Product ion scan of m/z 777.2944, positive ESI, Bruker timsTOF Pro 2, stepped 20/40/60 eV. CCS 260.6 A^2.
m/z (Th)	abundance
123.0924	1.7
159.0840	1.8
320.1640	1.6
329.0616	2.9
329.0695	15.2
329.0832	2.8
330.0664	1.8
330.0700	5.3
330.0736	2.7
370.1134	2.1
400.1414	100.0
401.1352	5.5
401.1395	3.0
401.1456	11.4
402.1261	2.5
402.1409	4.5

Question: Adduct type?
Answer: [2M+Na]+
Question: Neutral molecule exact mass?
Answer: 377.1522
Question: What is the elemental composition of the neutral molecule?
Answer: C17H23N5O3S
Question: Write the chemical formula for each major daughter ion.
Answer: 400.1414 C17H23N5NaO3S+
Question: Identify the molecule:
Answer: N-cyclopropyl-N-[(1-methyl-1H-imidazol-2-yl)methyl]-5-(pyrrolidine-1-carbonyl)-1H-pyrrole-3-sulfonamide
Question: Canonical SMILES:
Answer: Cn1ccnc1CN(C1CC1)S(=O)(=O)c1c[nH]c(C(=O)N2CCCC2)c1
